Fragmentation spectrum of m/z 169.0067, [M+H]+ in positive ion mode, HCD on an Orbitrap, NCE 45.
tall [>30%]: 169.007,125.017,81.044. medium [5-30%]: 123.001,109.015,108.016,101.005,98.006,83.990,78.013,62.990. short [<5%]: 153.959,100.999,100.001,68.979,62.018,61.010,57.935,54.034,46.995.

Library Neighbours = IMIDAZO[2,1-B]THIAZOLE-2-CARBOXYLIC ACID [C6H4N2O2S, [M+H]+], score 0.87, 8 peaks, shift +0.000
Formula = C6H4N2O2S
Precursor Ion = C6H5N2O2S+
Fragments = 125.017 C5H5N2S+; 123.001 C5H3N2S+
Smiles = O=C(O)c1csc2nccn12
